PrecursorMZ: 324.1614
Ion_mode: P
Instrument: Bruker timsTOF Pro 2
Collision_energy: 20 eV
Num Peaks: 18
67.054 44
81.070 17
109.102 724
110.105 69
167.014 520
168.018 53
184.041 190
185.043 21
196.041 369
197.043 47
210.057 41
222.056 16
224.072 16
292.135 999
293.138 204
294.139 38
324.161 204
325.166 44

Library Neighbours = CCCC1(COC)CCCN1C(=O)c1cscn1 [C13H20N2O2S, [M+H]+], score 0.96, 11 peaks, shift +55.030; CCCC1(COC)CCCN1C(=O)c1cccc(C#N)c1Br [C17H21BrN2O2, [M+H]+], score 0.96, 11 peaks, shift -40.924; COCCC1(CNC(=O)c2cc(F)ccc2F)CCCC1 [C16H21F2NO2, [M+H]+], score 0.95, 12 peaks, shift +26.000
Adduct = [M+H]+
Formula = C17H22FNO4
Smiles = CCCC1(COC)CCCN1C(=O)c1ccc(C(=O)O)cc1F
